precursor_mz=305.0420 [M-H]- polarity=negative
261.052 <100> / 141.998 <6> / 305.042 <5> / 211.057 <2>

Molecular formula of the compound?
C11H12F2N2O4S
What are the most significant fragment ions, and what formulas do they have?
261.052 C10H11F2N2O2S-
Any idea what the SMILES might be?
O=C(O)c1ccc(S(=O)(=O)NCCC2CC2(F)F)cn1
MS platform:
Bruker timsTOF Pro 2
Energy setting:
20 eV
Collision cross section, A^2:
161.8
